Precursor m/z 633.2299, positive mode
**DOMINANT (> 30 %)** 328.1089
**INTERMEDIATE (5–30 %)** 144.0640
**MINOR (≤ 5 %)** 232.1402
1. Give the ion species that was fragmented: [2M+Na]+
2. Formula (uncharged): C15H19N3O2S
3. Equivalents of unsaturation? 8
4. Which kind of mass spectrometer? Bruker timsTOF Pro 2
5. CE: 40 eV
6. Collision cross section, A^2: 290.5
